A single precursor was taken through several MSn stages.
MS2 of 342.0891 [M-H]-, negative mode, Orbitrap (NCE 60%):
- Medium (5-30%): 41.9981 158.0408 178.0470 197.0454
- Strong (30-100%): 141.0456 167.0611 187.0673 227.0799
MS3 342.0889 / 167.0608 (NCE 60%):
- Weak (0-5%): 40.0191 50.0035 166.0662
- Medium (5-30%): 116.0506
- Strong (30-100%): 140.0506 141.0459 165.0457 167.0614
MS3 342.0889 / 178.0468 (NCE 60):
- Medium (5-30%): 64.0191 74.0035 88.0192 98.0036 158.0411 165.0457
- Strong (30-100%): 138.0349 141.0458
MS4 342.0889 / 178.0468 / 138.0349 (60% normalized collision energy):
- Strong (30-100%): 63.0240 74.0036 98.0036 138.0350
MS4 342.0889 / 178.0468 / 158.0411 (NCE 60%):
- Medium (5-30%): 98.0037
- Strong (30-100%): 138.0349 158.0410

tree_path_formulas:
C15H15F3N3OS-, minus C4H8F3NOS gives C11H7N2-
C15H15F3N3OS-, minus C5H9FN2OS gives C10H6F2N-, minus F2H2 gives C10H4N-
C15H15F3N3OS-, minus C5H9FN2OS gives C10H6F2N-, minus FH gives C10H5FN-
What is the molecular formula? C15H16F3N3OS
Can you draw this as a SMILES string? O=C(NCCc1c(C(F)(F)F)[nH]c2ccccc12)C1CSCN1
